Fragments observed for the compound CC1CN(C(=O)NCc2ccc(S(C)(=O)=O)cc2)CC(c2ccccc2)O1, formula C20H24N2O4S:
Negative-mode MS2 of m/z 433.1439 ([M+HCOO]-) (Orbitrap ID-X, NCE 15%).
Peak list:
44.998 [56] / 176.108 [6] / 210.022 [13] / 387.080 [3] / 387.138 [100]
